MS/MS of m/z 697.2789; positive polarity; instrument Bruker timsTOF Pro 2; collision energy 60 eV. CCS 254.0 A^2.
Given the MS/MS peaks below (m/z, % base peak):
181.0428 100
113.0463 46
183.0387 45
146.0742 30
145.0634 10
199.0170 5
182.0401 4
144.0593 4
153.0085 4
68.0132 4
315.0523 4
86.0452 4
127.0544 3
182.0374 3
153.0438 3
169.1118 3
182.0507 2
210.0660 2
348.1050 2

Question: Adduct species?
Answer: [2M+H]+
Question: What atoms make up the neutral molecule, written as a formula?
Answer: C17H21ClN4O2
Question: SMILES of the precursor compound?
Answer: CC(C)(C)n1cc(C(=O)NC2CCCOc3c(Cl)cccc32)nn1
